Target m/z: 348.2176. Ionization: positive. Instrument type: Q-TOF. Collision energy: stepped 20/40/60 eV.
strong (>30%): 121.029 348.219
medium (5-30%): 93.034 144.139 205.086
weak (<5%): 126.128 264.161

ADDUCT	[M+H]+
FORMULA	C20H29NO4
SMILES	CC(C)C1(CO)CCN(C(=O)c2ccc(OC3CCOCC3)cc2)C1
